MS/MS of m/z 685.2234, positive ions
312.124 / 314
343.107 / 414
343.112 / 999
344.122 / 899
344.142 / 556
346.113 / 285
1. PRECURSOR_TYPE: [2M+H]+
2. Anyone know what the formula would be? C15H22N2O3S2
3. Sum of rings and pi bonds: 6
4. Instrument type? Bruker timsTOF Pro 2
5. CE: 40 eV
6. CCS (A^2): 254.9
